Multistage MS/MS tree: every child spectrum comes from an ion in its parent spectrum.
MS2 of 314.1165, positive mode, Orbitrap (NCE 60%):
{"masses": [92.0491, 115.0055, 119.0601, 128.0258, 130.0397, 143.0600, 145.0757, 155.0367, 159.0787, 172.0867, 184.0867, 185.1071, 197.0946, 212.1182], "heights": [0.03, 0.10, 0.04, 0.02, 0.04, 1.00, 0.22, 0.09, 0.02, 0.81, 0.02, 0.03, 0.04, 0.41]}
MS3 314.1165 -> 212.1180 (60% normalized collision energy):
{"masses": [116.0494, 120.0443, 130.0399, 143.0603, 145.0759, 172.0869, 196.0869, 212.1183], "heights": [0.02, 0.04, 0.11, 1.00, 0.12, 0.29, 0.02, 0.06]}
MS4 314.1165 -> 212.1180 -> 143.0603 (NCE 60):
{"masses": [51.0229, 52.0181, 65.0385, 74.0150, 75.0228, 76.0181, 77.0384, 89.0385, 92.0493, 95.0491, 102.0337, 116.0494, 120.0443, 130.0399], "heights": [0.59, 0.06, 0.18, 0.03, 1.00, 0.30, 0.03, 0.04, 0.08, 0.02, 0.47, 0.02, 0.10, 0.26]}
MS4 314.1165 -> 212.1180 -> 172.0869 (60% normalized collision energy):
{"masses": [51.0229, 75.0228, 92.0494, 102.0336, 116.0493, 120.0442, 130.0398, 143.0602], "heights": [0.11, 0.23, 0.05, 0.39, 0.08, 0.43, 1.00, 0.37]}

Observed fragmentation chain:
C16H17ClN5+ -(C3H3ClN2)-> C13H14N3+ -(C4H7N)-> C9H7N2+
C16H17ClN5+ -(C3H3ClN2)-> C13H14N3+ -(C3H4)-> C10H10N3+
Q: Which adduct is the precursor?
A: [M+H]+
Q: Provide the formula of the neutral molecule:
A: C16H16ClN5
Q: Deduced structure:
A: Cc1nc2ccccc2nc1N1CC(Cn2cc(Cl)cn2)C1
